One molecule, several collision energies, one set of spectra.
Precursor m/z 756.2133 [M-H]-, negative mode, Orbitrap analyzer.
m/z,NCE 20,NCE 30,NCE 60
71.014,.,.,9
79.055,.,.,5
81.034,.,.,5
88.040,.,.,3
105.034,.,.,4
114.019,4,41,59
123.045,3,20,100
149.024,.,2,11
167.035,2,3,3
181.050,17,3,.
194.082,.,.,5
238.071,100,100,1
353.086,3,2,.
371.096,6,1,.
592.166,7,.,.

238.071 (C11H12NO5-) dominates at low energy and 123.045 (C7H7O2-) at high energy.
Peak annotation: 238.071 C11H12NO5-; 181.050 C9H9O4-; 149.024 C8H5O3-; 123.045 C7H7O2-; 114.019 C4H4NO3-
Formula: C36H39NO17
Compound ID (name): Amidepsine I
Best-matching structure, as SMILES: O(c1cc(OC(=O)c2c(C)cc(OC)cc2O)cc(C)c1C(=O)Oc1cc(C)c(C(=O)NC(C)C(=O)O)c(O)c1)C1OC(CO)C(O)C(O)C1OC(C)=O
